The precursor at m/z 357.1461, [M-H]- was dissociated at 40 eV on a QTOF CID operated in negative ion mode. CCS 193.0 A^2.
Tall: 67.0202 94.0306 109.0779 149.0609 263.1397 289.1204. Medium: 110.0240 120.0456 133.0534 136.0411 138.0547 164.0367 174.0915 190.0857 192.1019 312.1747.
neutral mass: 358.1529
formula: C19H22N2O5
groups: amide, benzene ring, furan
name: N-[1-(3,4-dihydro-2H-1,5-benzodioxepin-7-yl)ethyl]-2-[(furan-3-yl)formamido]propanamide
smiles: CC(NC(=O)c1ccoc1)C(=O)NC(C)c1ccc2c(c1)OCCCO2
